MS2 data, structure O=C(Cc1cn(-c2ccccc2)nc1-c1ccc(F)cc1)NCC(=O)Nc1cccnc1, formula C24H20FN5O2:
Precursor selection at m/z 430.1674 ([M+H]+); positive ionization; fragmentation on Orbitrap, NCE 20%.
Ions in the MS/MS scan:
**30-100%** 95.0603 [C5H7N2+], 152.0818 [C7H10N3O+]
**5-30%** 251.0983 [C16H12FN2+], 279.0934 [C17H12FN2O+], 308.1200 [C18H15FN3O+], 430.1678 [C24H21FN5O2+]
**0-5%** 336.1146 [C19H15FN3O2+]
